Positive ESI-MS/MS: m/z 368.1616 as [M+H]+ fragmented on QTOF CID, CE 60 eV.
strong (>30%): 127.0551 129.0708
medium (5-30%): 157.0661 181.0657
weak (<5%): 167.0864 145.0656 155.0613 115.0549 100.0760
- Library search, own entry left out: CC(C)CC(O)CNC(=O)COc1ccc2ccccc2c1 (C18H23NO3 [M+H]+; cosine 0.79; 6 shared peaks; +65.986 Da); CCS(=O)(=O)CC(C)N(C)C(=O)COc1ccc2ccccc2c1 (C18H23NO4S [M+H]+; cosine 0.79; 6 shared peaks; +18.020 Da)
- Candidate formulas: C14H26ClF4NO3 (+1.6 ppm), C20H21N3O4 (+3.0 ppm), C12H25N5O6S (+4.8 ppm); 74 CHNOPSFCl formulas within 10 ppm
- What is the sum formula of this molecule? C20H21N3O4
- Identify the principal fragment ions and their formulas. 157.0661 C11H9O+, 145.0656 C10H9O+, 129.0708 C10H9+, 127.0551 C10H7+
- What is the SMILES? COC1CC(c2nnc(C)o2)N(C(=O)COc2ccc3ccccc3c2)C1
